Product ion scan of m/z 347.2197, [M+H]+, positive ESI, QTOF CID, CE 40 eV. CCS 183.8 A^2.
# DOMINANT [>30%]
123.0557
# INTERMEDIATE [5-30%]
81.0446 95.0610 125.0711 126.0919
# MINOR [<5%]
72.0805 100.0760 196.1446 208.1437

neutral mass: 346.2117
precursor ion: C17H27N6O2+
fragments: 208.1437 C11H18N3O+, 196.1446 C10H18N3O+, 126.0919 C7H12NO+, 125.0711 C6H9N2O+, 123.0557 C6H7N2O+, 95.0610 C5H7N2+, 81.0446 C4H5N2+, 72.0805 C4H10N+
diagnostic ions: 100.0760 = methylene-morpholinium
formula: C17H26N6O2
rdbe: 8
groups: amide; tertiary amine; morpholine; imidazole; pyrazole
smiles: CCN1CCOC(CNC(=O)CCc2c[nH]cn2)C1c1ccnn1C
